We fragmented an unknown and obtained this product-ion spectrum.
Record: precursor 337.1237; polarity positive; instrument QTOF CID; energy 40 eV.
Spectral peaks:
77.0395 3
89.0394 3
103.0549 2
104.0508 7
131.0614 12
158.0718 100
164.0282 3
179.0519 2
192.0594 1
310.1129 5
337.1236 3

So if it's [M+H]+, the molecule itself is 337.1237 - 1.0073 = 336.1164 Da.
Formula: C17H16N6S, +2.1 ppm, RDBE 13 (one of 75 candidates at 10 ppm).
Major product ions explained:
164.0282 C7H6N3S+, loss of C10H11N3
158.0718 C9H8N3+, loss of C8H9N3S
104.0508 C7H6N+, loss of C10H11N5S
89.0394 C7H5+, loss of C10H12N6S
Fragment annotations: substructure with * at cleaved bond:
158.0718 *Cc1cccc(-n2cncn2)c1
104.0508 *NCc1cccc(*)c1
89.0394 *Cc1cccc(*)c1
Verdict: CCc1cc2c(NCc3cccc(-n4cncn4)c3)ncnc2s1 (formula C17H16N6S).
